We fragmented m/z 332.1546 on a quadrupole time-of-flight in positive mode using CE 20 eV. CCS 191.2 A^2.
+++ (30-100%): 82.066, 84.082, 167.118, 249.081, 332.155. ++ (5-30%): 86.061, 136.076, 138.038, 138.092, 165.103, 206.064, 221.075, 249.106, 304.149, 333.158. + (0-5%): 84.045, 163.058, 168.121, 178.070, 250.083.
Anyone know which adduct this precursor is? [M+H]+. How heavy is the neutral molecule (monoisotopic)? 331.1467. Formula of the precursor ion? C16H22N5OS+. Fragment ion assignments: 249.081 C11H13N4OS+, 84.082 C5H10N+, 82.066 C5H8N+. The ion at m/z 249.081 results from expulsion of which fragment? C5H9N. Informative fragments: 84.082 = tetrahydropyridinium (piperidine type). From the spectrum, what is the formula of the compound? C16H21N5OS. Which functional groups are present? amide; secondary amine; piperidine; thiophene. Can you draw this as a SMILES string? Cc1c(C(=O)N2CCc3sccc3C2)nnn1C1CCNCC1. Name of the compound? 4-(5-methyl-4-{4H,5H,6H,7H-thieno[3,2-c]pyridine-5-carbonyl}-1H-1,2,3-triazol-1-yl)piperidine.
